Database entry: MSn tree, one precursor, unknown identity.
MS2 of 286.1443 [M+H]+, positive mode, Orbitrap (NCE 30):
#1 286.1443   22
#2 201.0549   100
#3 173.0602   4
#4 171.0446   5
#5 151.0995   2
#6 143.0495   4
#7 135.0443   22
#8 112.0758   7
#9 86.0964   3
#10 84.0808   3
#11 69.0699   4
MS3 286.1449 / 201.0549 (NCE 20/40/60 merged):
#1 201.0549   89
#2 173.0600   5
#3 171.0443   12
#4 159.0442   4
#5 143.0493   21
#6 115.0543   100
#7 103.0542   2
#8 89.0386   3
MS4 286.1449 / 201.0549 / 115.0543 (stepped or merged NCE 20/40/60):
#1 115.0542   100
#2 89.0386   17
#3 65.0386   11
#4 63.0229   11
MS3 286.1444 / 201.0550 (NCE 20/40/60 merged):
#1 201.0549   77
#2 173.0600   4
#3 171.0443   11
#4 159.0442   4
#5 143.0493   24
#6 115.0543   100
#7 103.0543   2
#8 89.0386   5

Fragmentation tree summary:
C17H20NO3+, minus C5H11N gives C12H9O3+, minus C3H2O3 gives C9H7+
1. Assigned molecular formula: C17H19NO3
2. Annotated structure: O=C(C=CC=Cc1ccc2c(c1)OCO2)N1CCCCC1
3. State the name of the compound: piperine
4. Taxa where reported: Piper nigrum, Piper longum, Piper retrofractum and 14 more
